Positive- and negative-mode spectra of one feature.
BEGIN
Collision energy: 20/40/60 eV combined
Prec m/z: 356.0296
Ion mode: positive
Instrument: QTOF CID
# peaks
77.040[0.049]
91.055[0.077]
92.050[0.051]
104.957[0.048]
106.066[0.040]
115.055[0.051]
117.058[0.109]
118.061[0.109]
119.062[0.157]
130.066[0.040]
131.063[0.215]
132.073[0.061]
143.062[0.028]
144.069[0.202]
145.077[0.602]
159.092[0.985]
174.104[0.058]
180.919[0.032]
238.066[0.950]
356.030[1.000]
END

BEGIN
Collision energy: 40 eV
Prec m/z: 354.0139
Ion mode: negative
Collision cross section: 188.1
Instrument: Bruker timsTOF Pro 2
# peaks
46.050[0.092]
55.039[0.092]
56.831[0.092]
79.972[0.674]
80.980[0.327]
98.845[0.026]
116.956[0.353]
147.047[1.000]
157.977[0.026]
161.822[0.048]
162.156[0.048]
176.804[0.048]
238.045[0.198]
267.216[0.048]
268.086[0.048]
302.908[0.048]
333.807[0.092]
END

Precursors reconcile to 355.0223 from 356.0296 as [M+H]+; 355.0212 from 354.0139 as [M-H]-.
formula: C14H14ClN3O2S2
fragments: from the [M+H]+ precursor, 238.066 C10H12N3O2S+; 174.104 C10H12N3+; 159.092 C10H11N2+; 130.066 C9H8N+; 77.040 C6H5+
smiles: Cn1nc(CCNS(=O)(=O)c2ccc(Cl)s2)c2ccccc21
name: 5-chloro-N-[2-(1-methyl-1H-indazol-3-yl)ethyl]thiophene-2-sulfonamide
